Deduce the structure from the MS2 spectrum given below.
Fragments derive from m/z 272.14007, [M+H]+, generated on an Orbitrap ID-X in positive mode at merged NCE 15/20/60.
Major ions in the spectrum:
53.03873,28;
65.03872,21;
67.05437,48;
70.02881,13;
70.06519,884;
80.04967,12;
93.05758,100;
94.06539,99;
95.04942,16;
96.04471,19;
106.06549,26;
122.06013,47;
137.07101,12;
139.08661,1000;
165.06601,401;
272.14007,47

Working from [M+H]+: M = 272.14007 - 1.0073 = 271.1328 Da.
9 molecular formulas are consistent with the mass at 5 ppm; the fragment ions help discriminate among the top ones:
C12H18FN3O3 -1.6 ppm, 100%
C7H19ClFN7O +1.6 ppm, 51%
C15H17N3O2 +2.6 ppm, 100%
Result: C15H17N3O2 (+2.6 ppm, RDBE 9). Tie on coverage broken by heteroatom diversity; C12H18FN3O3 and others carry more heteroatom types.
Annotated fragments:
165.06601 C8H9N2O2+, loss of C7H9N
139.08661 C7H11N2O+, loss of C8H7NO
122.06013 C7H8NO+, loss of C8H10N2O
94.06539 C6H8N+, loss of C9H10N2O2
93.05758 C6H7N+, loss of C9H11N2O2
70.06519 C4H8N+, loss of C11H10N2O2; pyrrolinium (proline/pyrrolidine immonium)
Annotated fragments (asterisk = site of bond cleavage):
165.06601 *C(=O)N1CCCC1c1ccon1
139.08661 *N1CCCC1c1ccon1
122.06013 *CCCC(*)c1ccon1
94.06539 *Nc1ccc(*)cc1
Best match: Cc1ccc(NC(=O)N2CCCC2c2ccon2)cc1 [C15H17N3O2]
